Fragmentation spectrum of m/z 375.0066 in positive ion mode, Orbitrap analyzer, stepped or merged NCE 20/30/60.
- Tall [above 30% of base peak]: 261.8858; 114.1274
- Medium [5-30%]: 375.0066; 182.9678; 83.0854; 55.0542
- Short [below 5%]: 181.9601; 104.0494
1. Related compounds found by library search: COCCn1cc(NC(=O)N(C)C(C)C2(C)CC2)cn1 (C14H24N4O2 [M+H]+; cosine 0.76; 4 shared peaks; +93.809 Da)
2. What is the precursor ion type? [M+H]+
3. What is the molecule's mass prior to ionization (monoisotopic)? 373.9993
4. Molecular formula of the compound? C14H20Br2N2
5. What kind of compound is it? Benzene and substituted derivatives / Phenylmethylamines
6. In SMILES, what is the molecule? CN(Cc1cc(Br)cc(Br)c1N)C1CCCCC1
7. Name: bromhexine
